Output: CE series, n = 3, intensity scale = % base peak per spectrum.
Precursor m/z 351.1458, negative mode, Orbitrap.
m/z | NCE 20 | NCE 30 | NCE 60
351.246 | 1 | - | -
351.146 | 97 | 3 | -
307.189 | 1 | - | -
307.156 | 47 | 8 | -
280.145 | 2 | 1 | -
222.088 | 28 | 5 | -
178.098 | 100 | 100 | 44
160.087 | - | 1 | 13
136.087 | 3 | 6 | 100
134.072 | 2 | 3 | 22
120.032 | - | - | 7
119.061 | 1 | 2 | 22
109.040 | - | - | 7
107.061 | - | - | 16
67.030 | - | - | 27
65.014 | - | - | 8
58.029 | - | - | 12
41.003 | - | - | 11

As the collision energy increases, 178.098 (C9H12N3O-) gives way to 136.087 (C7H10N3-) as the dominant ion.
Q: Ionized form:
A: [M-H]-
Q: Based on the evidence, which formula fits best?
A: C19H20N4O3
Q: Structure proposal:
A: c1c(C(=O)O)nn2c1CN(C(=O)CCc1c[nH]c3ccccc13)C(C)C2
